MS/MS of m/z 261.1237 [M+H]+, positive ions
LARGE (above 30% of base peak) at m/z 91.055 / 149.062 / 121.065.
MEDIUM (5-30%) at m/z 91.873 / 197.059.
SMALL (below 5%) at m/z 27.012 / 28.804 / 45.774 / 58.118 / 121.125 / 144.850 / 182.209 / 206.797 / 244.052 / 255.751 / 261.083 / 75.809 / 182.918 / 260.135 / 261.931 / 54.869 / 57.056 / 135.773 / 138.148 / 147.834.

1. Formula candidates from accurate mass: C14H16N2O3 (+1.3 ppm), C9H19F3N2OS (-2.3 ppm), C8H18F2N2O5 (-7.5 ppm); 18 CHNOPSFCl formulas within 10 ppm
2. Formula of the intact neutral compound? C14H16N2O3
3. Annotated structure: COc1cc(C(=O)Nc2c(C)noc2C)ccc1C
4. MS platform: Bruker timsTOF Pro 2
5. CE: 40 eV
6. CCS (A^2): 244.8
